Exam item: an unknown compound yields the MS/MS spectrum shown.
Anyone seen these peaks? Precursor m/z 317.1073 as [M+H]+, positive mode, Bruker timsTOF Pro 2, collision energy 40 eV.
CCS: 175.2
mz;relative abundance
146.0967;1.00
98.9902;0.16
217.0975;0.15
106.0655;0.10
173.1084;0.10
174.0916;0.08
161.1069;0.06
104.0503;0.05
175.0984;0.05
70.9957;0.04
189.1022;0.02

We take [M+H]+, so the intact neutral weighs 317.1073 - 1.0073 = 316.1000 Da.
Mass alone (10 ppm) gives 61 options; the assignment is C15H16N4O2S, error +2.0 ppm, RDBE 10.
Consistent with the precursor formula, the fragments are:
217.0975 C12H13N2O2+, loss of C3H4N2S
174.0916 C11H12NO+, loss of C4H5N3OS
173.1084 C11H13N2+, loss of C4H4N2O2S
161.1069 C10H13N2+, loss of C5H4N2O2S
146.0967 C10H12N+, loss of C5H5N3O2S
106.0655 C7H8N+, loss of C8H9N3O2S
104.0503 C7H6N+, loss of C8H11N3O2S
Structural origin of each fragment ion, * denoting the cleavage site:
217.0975 *C(=O)NC1CCCN(c2ccccc2)C1=O
174.0916 *C1CCCN(c2ccccc2)C1=O
106.0655 *CN(*)c1ccccc1
104.0503 *CN(*)c1ccccc1
This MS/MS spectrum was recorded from Cc1nnsc1C(=O)NC1CCCN(c2ccccc2)C1=O, which has the formula C15H16N4O2S.
